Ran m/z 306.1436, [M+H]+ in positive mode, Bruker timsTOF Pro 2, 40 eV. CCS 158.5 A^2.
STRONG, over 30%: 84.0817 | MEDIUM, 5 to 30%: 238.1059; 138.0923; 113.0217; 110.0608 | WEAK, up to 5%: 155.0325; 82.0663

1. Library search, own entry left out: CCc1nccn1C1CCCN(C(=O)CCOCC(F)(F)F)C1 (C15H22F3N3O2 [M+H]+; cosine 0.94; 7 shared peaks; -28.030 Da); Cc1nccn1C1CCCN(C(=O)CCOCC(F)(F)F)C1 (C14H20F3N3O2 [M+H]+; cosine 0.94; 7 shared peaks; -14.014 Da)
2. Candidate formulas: C16H20FN3S (+0.4 ppm), C9H20N7O3P (-0.7 ppm), C14H22F2NO2P (+2.3 ppm), C13H18F3N3O2 (+4.0 ppm); 26 CHNOPSFCl formulas within 10 ppm
3. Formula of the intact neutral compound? C13H18F3N3O2
4. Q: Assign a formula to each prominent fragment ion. 238.1059 C10H15F3NO2+, 155.0325 C5H6F3O2+, 113.0217 C3H4F3O+, 84.0817 C5H10N+
5. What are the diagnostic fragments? 84.0817 = tetrahydropyridinium (piperidine type)
6. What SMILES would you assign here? O=C(CCOCC(F)(F)F)N1CCCC(n2ccnc2)C1
7. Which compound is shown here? 1-[3-(1H-imidazol-1-yl)piperidin-1-yl]-3-(2,2,2-trifluoroethoxy)propan-1-one
